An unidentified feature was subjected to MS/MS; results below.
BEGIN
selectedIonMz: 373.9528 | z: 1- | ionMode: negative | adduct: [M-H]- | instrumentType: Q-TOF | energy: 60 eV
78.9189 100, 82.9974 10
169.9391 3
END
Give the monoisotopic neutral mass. 374.9598. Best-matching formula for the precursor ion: C13H13BrNO3S2-. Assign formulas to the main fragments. 82.9974 C4H3S-, 78.9189 Br-. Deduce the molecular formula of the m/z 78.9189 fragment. Br-. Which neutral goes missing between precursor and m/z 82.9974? C9H10BrNO3S. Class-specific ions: 78.9189 = bromide. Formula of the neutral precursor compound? C13H14BrNO3S2. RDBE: 7. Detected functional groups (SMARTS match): sulfonamide; benzene ring; thiophene; aryl bromide. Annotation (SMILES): CCOc1cc(S(=O)(=O)NCc2cccs2)ccc1Br.
